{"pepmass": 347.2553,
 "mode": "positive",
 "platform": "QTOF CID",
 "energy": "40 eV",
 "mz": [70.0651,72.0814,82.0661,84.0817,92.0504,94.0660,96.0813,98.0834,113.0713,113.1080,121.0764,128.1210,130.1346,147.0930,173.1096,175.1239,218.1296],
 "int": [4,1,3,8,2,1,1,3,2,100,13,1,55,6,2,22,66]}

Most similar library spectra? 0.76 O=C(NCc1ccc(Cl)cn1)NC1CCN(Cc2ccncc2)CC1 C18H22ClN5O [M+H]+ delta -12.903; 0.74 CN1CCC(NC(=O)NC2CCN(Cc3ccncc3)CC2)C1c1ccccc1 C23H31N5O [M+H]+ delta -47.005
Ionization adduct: [M+H]+
Q: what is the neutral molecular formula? C18H30N6O
Main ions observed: 218.1296 C12H16N3O+; 175.1239 C11H15N2+; 147.0930 C9H11N2+; 130.1346 C6H16N3+; 121.0764 C7H9N2+; 113.1080 C6H13N2+; 84.0817 C5H10N+; 70.0651 C4H8N+
Q: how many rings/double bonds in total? 7
Structure, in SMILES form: Cc1ccc(N2CCC(NC(=O)N3CCN(C)CC3CN)CC2)nc1
